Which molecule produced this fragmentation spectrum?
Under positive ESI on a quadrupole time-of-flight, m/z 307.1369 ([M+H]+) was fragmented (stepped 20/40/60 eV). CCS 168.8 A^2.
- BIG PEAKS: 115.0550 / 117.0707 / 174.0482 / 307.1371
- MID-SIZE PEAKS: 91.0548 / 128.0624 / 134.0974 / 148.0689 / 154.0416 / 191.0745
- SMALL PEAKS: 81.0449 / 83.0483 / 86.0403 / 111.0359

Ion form [M+H]+; neutral M computed as 307.1369 - 1.0073 = 306.1296.
Formula: C15H16F2N4O, +1.3 ppm, RDBE 9 (one of 35 candidates at 10 ppm).
Working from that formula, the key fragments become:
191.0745 C6H9F2N4O+, loss of C9H8
174.0482 C6H6F2N3O+, loss of C9H11N
154.0416 C6H5FN3O+, loss of C9H12FN
148.0689 C5H8F2N3+, loss of C10H9NO
81.0449 C4H5N2+, loss of C11H12F2N2O
Structure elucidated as O=C(Nc1ccn(CC(F)F)n1)NC1Cc2ccccc2C1; its formula is C15H16F2N4O.
